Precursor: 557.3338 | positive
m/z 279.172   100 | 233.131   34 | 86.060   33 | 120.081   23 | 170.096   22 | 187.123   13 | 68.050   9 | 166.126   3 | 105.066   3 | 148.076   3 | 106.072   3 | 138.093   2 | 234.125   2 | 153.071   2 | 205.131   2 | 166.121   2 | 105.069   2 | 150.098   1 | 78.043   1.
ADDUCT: [2M+H]+
FORMULA: C15H22N2O3
FRAGMENTS: 279.172 C15H23N2O3+, 187.123 C12H15N2+, 170.096 C12H12N+, 120.081 C8H10N+, 86.060 C4H8NO+
SMILES: CCOCc1ccccc1CNC(=O)C1CC(O)CN1
INSTRUMENT: Bruker timsTOF Pro 2
COLLISION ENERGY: stepped 20/40/60 eV
CCS: 227.2
